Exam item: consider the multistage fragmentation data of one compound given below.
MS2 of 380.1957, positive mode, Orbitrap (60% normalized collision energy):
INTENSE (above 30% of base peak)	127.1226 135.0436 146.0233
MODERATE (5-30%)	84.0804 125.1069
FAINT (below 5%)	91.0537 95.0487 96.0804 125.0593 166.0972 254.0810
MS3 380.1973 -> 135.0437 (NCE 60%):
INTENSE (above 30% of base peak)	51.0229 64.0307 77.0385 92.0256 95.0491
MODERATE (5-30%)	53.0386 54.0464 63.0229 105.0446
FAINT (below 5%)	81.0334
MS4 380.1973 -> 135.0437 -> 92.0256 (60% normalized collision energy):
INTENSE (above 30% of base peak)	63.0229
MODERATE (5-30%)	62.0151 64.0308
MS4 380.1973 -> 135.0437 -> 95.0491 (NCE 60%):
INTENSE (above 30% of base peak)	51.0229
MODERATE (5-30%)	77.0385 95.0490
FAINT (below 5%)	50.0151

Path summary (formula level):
C22H26N3O3+ -(C14H19N3O)-> C8H7O2+ -(C2H3O)-> C6H4O+
C22H26N3O3+ -(C14H19N3O)-> C8H7O2+ -(C2O)-> C6H7O+
adduct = [M+H]+
formula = C22H25N3O3
smiles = COc1ccc(C(=O)Nc2ccccc2C(=O)N2CCN3CCCC3C2)cc1
